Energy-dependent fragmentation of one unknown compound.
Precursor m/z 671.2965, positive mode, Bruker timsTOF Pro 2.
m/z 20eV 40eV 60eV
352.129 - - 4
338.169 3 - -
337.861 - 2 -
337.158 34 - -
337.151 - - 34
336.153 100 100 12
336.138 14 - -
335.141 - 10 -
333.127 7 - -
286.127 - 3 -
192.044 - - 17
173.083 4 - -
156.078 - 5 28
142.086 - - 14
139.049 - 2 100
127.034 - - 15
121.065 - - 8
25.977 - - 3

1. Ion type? [2M+H]+
2. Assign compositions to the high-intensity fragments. 139.049 C6H7N2O2+, 127.034 C7H5F2+
3. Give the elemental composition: C17H19F2N3O2
4. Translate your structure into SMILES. COc1cc(C(=O)NCC2(c3c(F)cccc3F)CCC2)nn1C
